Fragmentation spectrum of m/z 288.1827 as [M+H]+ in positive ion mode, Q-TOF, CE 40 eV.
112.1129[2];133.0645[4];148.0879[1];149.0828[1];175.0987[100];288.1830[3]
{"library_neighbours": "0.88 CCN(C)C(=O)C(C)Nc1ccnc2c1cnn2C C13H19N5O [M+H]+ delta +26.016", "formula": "C15H21N5O", "fragments": "175.0987 C9H11N4+", "smiles": "CC(Nc1ccnc2c1cnn2C)C(=O)N1CCCCC1"}
